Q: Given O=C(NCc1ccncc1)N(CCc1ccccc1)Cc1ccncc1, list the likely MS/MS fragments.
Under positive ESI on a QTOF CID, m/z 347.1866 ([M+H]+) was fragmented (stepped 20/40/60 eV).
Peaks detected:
|Peak m/z|RelativeIntensity|ion|
|:---|:---|:---|
|80.051|5|C5H6N+|
|93.058|17|C6H7N+|
|105.071|10|C8H9+|
|107.061|4|C6H7N2+|
|109.077|3|C6H9N2+|
|119.062|15|C7H7N2+|
|120.069|34|C7H8N2+|
|135.056|36|C7H7N2O+|
|211.124|33|C14H15N2+|
|213.139|17|C14H17N2+|
|347.187|100|C21H23N4O+|
